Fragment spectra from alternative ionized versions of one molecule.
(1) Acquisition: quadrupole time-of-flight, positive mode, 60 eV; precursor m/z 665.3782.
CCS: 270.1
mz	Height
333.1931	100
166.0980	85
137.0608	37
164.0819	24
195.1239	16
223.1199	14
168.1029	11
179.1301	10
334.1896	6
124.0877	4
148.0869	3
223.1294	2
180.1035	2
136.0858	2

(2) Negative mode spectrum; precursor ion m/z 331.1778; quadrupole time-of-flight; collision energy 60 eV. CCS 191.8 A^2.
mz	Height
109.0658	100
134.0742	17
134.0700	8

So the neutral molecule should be 332.1855 from 665.3782 as [2M+H]+, 332.1851 from 331.1778 as [M-H]-.
FORMULA	C17H24N4O3
FRAGMENTS	from the [2M+H]+ precursor, 333.1931 C17H25N4O3+; 195.1239 C9H15N4O+; 166.0980 C8H12N3O+; 164.0819 C8H10N3O+; 137.0608 C8H9O2+
SMILES	CCc1oc(C(=O)N(C)CC2OCCC2c2nc(C)n[nH]2)cc1C
